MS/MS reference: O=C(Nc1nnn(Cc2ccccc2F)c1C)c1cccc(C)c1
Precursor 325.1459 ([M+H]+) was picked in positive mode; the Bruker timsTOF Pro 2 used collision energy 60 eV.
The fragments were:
**big peaks [over 30%]** 109.046 [C7H6F+]
**mid-size peaks [5 to 30%]** 91.055 / 83.030
**small peaks [up to 5%]** 119.050 [C8H7O+]
CCS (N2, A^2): 179.8
